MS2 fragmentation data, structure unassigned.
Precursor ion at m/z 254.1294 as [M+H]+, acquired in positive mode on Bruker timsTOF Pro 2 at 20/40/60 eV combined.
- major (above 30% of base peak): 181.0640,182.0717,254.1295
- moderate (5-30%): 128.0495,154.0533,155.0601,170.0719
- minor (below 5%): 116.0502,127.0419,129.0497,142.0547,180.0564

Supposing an [M+H]+ ion, M works out to 254.1294 - 1.0073 = 253.1221 Da.
Mass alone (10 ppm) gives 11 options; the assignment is C15H15N3O, error +2.4 ppm, RDBE 10.
Working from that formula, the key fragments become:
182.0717 C11H8N3+, loss of C4H8O
180.0564 C11H6N3+, loss of C4H10O
170.0719 C10H8N3+, loss of C5H8O
155.0601 C10H7N2+, loss of C5H9NO
154.0533 C10H6N2+, loss of C5H10NO
128.0495 C9H6N+, loss of C6H10N2O
Fragmentation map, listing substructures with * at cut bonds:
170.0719 *N(*)c1c(C#N)cnc2ccccc12
155.0601 *c1c(C#N)cnc2ccccc12
154.0533 *c1c(C#N)cnc2ccccc12
128.0495 *c1cnc2ccccc2c1*
Candidate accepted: N#Cc1cnc2ccccc2c1N1CCC(O)CC1, C15H15N3O.
